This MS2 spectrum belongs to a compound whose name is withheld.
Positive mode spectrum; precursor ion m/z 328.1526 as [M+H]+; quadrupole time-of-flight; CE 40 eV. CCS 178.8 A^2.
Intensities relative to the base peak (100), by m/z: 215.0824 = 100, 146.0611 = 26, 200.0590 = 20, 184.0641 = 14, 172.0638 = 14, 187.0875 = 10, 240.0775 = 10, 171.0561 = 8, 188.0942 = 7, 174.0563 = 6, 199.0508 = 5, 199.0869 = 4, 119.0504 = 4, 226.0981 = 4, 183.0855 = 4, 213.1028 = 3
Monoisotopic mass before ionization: 327.1444. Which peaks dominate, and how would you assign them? 226.0981 C13H12N3O+, 215.0824 C12H11N2O2+, 199.0869 C12H11N2O+, 199.0508 C11H7N2O2+, 187.0875 C11H11N2O+, 171.0561 C10H7N2O+. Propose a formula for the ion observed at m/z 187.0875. C11H11N2O+. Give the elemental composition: C15H17N7O2. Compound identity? 1-(4-methoxyphenyl)-5-methyl-N-[(2-methyl-2H-1,2,3,4-tetrazol-5-yl)methyl]-1H-pyrazole-3-carboxamide. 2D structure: COc1ccc(-n2nc(C(=O)NCc3nnn(C)n3)cc2C)cc1.
